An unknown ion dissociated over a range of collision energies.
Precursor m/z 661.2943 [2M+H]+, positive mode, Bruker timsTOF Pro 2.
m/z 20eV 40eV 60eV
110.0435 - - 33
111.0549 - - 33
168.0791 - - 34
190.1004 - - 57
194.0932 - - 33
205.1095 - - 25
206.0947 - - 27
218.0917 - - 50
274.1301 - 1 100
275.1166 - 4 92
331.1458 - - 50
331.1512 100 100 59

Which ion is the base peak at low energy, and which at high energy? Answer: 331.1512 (C15H19N6O3+) and 274.1301 (C13H16N5O2+), respectively.
- Propose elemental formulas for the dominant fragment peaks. 331.1512 C15H19N6O3+; 274.1301 C13H16N5O2+; 218.0917 C11H12N3O2+; 205.1095 C10H13N4O+; 194.0932 C9H12N3O2+; 111.0549 C5H7N2O+
- From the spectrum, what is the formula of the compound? C15H18N6O3
- Structure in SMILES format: Cc1noc(C2CCCN(c3c(C#N)c(=O)n(C)c(=O)n3C)C2)n1
